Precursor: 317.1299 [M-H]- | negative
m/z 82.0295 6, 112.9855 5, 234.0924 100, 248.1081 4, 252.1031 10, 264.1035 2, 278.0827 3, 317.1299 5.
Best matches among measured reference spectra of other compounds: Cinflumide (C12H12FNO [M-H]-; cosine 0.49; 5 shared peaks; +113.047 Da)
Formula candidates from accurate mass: C9H23FN4O5S (-0.4 ppm), C20H18N2O2 (+1.1 ppm), C15H21F3N2S (-1.8 ppm); 23 CHNOPSFCl formulas within 5 ppm
Which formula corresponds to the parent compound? C20H18N2O2
Which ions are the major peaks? 234.0924 C16H12NO-; 82.0295 C4H4NO-
Inferred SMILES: COc1cccc(-c2cc(C(=O)NC3CC3)c3ccccc3n2)c1
Instrument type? Orbitrap ID-X
Collision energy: NCE 30%
